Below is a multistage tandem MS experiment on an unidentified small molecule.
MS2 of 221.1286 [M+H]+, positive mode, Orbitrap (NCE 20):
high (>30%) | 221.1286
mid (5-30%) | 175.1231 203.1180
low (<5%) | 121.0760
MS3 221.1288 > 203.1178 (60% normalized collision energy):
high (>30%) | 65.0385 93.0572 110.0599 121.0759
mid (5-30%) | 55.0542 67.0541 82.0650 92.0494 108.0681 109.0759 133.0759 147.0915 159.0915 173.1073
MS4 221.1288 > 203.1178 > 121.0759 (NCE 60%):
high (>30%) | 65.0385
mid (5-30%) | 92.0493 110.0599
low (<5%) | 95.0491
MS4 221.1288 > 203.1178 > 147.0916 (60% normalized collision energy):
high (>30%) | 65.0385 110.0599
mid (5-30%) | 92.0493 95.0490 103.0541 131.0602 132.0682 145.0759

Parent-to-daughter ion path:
C12H17N2O2+ -(H2O)-> C12H15N2O+ -(C5H6O)-> C7H9N2+
C12H17N2O2+ -(H2O)-> C12H15N2O+ -(C3H4O)-> C9H11N2+
1. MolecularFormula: C12H16N2O2
2. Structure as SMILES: c1nc(N2CCC(C(=O)O)CC2)ccc1C
3. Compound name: 1-(5-methylpyridin-2-yl)piperidine-4-carboxylic acid
